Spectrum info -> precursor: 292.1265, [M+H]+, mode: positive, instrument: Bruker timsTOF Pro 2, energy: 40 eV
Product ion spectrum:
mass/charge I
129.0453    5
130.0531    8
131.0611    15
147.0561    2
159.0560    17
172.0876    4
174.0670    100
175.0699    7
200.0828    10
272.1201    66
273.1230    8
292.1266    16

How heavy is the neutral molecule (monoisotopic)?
291.1183
Determine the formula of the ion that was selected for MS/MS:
C15H16F2N3O+
Annotate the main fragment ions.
272.1201 C15H15FN3O+; 200.0828 C11H10N3O+; 174.0670 C9H8N3O+; 159.0560 C9H7N2O+; 129.0453 C8H5N2+
Formula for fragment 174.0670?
C9H8N3O+
So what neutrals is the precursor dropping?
FH (hydrogen fluoride) to 272.1201
Which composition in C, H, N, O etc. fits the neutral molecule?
C15H15F2N3O
Total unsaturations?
9
Which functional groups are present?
amide, pyridine
Report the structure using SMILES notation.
O=C(NC1CCC(F)(F)CC1)c1cnc2cnccc2c1
